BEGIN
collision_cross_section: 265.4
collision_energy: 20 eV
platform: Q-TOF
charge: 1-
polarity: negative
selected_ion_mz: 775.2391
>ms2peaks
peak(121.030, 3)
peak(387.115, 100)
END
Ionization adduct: [2M-H]-. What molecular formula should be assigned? C20H18F2N2O4. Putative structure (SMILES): O=C(C1CC(=O)N(c2c(F)cccc2F)C1)N1CCOc2cc(O)ccc2C1.
